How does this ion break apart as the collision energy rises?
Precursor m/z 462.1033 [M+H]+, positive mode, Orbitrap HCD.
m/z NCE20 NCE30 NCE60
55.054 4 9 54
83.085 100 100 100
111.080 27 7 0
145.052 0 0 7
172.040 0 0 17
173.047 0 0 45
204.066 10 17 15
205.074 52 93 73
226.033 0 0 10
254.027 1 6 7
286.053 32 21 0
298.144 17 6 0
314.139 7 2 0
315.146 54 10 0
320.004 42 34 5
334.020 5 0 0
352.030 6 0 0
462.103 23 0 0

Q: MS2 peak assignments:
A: 320.004 C14H10NO4S2+, 315.146 C18H21NO4+, 298.144 C18H20NO3+, 205.074 C11H11NO3+, 204.066 C11H10NO3+, 172.040 C10H6NO2+, 111.080 C7H11O+, 83.085 C6H11+
Q: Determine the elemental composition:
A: C22H23NO6S2
Q: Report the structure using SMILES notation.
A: COC(=O)c1c(C)oc2ccc(N(C(=O)C3CCCCC3)S(=O)(=O)c3cccs3)cc12
